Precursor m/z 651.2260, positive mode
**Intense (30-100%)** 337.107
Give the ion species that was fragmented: [2M+Na]+
What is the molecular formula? C16H15FN4O2
Main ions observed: 337.107 C16H15FN4NaO2+
Determine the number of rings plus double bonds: 11
MS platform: Bruker timsTOF Pro 2
Energy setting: 40 eV
Collision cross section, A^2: 250.9
